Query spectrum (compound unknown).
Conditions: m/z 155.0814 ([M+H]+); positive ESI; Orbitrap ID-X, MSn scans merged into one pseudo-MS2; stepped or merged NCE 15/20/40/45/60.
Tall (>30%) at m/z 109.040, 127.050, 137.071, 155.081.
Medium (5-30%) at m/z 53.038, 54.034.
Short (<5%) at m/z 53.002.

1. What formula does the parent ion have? C7H11N2O2+
2. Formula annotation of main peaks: 137.071 C7H9N2O+, 127.050 C5H7N2O2+, 109.040 C5H5N2O+
3. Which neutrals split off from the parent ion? H2O (water) to 137.071, C2H4 (ethylene) to 127.050
4. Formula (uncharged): C7H10N2O2
5. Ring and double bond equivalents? 4
6. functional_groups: carboxylic acid; pyrazole
7. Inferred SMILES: CCn1nc(C(=O)O)cc1C
